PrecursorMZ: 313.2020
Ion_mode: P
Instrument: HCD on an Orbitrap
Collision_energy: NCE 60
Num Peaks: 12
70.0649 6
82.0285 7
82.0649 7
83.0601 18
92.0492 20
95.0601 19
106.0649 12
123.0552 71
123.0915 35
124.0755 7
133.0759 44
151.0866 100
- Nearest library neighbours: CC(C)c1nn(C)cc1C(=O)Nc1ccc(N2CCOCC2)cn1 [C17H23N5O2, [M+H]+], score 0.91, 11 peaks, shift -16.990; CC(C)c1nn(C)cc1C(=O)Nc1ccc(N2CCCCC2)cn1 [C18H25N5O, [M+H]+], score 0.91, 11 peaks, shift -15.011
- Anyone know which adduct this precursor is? [M+H]+
- Possible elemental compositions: C18H24N4O (-0.9 ppm), C10H28N6O3S (+1.2 ppm), C10H26ClFN8 (-1.8 ppm); 11 CHNOPSFCl formulas within 5 ppm
- Predicted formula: C18H24N4O
- Major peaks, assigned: 151.0866 C8H11N2O+, 133.0759 C8H9N2+, 123.0915 C7H11N2+
- Assign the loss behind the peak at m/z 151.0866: C10H14N2
- Number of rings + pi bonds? 9
- What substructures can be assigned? amide, primary amine, benzene ring, pyrrolidine, pyrazole
- Candidate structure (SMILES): CC(C)c1nn(C)cc1C(=O)N1CC(N)C(c2ccccc2)C1
